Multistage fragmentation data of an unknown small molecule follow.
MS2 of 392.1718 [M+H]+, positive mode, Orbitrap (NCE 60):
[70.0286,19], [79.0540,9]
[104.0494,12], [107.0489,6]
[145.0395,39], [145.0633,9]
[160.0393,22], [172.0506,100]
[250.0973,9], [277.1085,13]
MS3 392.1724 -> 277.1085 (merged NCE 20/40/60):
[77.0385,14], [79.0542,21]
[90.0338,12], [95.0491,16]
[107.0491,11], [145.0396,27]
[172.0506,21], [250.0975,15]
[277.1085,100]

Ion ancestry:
C21H22N5O3+ -(C5H9NO2)-> C16H13N4O+
FORMULA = C21H21N5O3
SMILES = Cc1c(NC(=O)c2ccc(-n3cnnc3)cc2)cccc1C(=O)N1CCOCC1
